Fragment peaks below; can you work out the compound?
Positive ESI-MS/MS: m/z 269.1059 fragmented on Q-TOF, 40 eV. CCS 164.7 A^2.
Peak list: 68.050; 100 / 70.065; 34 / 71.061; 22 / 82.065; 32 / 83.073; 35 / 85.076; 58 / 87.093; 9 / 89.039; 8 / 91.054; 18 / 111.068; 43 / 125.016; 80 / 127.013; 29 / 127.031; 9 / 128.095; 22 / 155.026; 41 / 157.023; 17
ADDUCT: [M+H]+
NEUTRAL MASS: 268.0979
PRECURSOR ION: C13H18ClN2O2+
FORMULA: C13H17ClN2O2
SMILES: Cc1cc(Cl)ccc1OCC(=O)N1CCC(N)C1
